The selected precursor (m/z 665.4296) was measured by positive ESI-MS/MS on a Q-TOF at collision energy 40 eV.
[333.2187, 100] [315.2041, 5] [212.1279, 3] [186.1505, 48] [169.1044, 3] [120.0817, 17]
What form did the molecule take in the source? [2M+H]+. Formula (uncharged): C19H28N2O3. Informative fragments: 120.0817 = phenylalanine immonium. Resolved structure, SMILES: OC1CC(OCC)C12CCN(C(=O)C(N)Cc1ccccc1)CC2. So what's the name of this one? (2S)-2-amino-1-{1-ethoxy-3-hydroxy-7-azaspiro[3.5]nonan-7-yl}-3-phenylpropan-1-one.
